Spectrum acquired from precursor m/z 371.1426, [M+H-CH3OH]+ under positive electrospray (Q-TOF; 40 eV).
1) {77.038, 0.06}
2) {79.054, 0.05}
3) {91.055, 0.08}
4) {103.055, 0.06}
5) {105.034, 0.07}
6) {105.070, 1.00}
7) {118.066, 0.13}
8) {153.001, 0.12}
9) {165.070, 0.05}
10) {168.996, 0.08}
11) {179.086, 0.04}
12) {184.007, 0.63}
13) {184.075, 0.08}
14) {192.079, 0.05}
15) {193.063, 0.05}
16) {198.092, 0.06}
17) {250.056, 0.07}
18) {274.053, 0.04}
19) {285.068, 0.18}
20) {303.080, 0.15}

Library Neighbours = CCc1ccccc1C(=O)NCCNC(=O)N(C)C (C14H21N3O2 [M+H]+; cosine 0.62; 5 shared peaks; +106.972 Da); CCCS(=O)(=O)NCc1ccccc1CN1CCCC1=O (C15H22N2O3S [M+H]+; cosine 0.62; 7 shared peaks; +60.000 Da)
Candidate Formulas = C19H20F2N6O2 (-0.1 ppm), C21H26N2O4S (+0.5 ppm), C16H29F2O7P (-0.9 ppm), C15H28F2N2O6S (-5.2 ppm), C15H31O10P (-9.8 ppm); 132 CHNOPSFCl formulas within 10 ppm
Formula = C21H26N2O4S
Rdbe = 10
Smiles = COCc1cccc(CNC(=O)c2cccc(S(=O)(=O)NC3CCCC3)c2)c1
